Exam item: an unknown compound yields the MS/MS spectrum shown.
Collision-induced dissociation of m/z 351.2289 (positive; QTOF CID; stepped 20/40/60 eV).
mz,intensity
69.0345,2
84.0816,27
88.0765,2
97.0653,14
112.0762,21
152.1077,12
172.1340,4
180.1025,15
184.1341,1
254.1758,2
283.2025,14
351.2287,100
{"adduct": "[M+H]+", "formula": "C19H30N2O4", "smiles": "CC1CN(C(=O)C2CCCN(C(=O)C3CC3)C2)CC2(CCCOC2)O1"}
